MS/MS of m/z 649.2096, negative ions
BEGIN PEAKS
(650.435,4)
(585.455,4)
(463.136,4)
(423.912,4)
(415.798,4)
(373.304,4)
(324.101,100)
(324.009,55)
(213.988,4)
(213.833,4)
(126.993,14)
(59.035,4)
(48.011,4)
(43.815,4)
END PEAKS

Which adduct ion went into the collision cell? [2M-H]-. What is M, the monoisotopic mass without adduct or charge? 325.1081. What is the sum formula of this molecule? C16H20ClNO4. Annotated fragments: 324.101 C16H19ClNO4-. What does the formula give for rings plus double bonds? 7. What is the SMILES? O=C(O)CCC1CCCN(C(=O)COc2ccc(Cl)cc2)C1. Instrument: Bruker timsTOF Pro 2. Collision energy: 40 eV. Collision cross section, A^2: 238.9.
